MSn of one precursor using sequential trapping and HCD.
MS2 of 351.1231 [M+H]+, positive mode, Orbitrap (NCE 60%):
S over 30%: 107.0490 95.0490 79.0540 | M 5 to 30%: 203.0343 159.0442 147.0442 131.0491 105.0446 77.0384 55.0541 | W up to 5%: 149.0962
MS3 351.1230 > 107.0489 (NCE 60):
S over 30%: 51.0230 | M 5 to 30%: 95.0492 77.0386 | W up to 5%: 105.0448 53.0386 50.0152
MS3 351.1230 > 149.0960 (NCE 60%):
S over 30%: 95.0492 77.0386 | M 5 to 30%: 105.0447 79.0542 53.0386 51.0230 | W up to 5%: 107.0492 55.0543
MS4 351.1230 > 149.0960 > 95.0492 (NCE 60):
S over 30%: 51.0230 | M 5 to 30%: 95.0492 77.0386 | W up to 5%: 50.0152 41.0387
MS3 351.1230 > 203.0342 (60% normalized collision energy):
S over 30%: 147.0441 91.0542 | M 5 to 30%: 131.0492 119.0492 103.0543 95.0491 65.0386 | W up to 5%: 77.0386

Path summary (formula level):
C21H19O5+ -(C14H12O4)-> C7H7O+
C21H19O5+ -(C11H6O4)-> C10H13O+ -(C4H6)-> C6H7O+
C21H19O5+ -(C10H12O)-> C11H7O4+
Give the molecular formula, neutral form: C21H18O5
Identify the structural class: Phenylpropanoids and polyketides > Coumarins and derivatives > Furanocoumarins
SMILES: O=c1ccc2c(OCCCCOc3ccccc3)c3ccoc3cc2o1
What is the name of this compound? 5-(4-Phenoxybutoxy)psoralen
